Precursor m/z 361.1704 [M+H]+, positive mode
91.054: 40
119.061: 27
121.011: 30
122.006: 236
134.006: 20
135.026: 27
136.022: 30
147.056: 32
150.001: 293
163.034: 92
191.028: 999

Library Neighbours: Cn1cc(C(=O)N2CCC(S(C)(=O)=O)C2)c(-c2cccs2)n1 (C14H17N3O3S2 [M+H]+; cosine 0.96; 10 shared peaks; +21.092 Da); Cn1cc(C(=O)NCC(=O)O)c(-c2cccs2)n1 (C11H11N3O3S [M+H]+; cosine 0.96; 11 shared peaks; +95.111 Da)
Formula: C18H24N4O2S
Precursor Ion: C18H25N4O2S+
Rdbe: 9
Groups: amide; tertiary amine; morpholine; pyrrolidine; thiophene; pyrazole
Smiles: CC1C(N2CCOCC2)CCN1C(=O)c1cn(C)nc1-c1cccs1
Name: 4-[(2R,3R)-2-methyl-1-[1-methyl-3-(thiophen-2-yl)-1H-pyrazole-4-carbonyl]pyrrolidin-3-yl]morpholine
Instrument: Bruker timsTOF Pro 2
Collision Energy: 60 eV
Ccs: 183.4
